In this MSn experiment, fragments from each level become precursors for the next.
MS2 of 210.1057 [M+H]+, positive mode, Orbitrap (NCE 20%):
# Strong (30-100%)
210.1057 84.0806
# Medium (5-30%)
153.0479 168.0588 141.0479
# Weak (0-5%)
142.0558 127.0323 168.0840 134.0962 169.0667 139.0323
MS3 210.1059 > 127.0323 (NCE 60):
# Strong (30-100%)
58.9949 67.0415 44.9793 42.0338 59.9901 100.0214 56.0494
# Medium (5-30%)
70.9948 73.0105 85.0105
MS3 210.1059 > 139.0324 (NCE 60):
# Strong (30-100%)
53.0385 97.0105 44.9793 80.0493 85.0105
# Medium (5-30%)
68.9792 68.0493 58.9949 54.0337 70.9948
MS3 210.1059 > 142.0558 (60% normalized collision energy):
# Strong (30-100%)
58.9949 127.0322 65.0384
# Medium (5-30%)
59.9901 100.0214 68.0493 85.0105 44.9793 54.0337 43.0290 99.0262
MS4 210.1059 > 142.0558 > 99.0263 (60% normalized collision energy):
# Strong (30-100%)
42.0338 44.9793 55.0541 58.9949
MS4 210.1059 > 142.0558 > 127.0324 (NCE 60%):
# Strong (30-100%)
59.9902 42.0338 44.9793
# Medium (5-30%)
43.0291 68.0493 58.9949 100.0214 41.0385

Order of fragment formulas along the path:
C10H16N3S+ -(C5H9N)-> C5H7N2S+
C10H16N3S+ -(C4H9N)-> C6H7N2S+
C10H16N3S+ -(C4H6N)-> C6H10N2S+ -(CH3N2)-> C5H7S+
C10H16N3S+ -(C4H6N)-> C6H10N2S+ -(CH3)-> C5H7N2S+
FORMULA	C10H15N3S
SMILES	C=CCN1CCc2nc(N)sc2CC1
NAME	Talipexole
